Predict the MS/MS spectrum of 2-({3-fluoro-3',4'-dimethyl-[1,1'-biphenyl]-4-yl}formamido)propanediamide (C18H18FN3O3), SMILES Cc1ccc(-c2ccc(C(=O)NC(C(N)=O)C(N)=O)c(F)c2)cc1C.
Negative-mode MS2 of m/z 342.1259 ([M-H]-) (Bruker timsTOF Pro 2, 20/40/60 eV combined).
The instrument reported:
Product m/z, Relative intensity
99.0219, 0.81
129.0688, 0.07
179.0852, 0.24
206.0958, 0.78
236.1055, 0.24
236.1097, 0.06
236.1172, 0.05
262.0886, 0.08
279.1140, 1.00
299.1131, 0.11
299.1250, 0.25
CCS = 192.2
